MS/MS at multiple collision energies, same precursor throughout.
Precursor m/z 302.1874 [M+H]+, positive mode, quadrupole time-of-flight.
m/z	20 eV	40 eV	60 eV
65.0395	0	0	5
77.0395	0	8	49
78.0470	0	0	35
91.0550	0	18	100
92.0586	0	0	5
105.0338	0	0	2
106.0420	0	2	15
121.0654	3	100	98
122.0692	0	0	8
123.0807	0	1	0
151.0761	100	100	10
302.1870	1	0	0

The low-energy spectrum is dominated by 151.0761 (C9H11O2+), the high-energy spectrum by 91.0550 (C7H7+).
Q: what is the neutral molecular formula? C17H23N3O2
2D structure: COc1ccc(CN2CCCC2c2cnn(C)c2)c(OC)c1
Assigned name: 4-{1-[(2,4-dimethoxyphenyl)methyl]pyrrolidin-2-yl}-1-methyl-1H-pyrazole
